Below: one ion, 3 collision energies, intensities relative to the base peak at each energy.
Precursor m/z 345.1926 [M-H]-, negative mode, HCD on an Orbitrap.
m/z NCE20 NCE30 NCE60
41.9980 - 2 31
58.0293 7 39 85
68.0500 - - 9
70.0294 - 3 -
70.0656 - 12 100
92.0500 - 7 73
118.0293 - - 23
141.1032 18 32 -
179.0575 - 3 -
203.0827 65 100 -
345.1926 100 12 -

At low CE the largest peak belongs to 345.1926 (C18H25N4O3-); by high CE, 70.0656 (C4H8N-) is largest.
fragments	203.0827 C11H11N2O2-; 141.1032 C7H13N2O-; 118.0293 C7H4NO-; 92.0500 C6H6N-; 70.0656 C4H8N-; 58.0293 C2H4NO-; 41.9980 CNO-
formula	C18H26N4O3
smiles	CC(=O)N1CCCN(C(=O)Nc2ccc(C(=O)NC(C)C)cc2)CC1
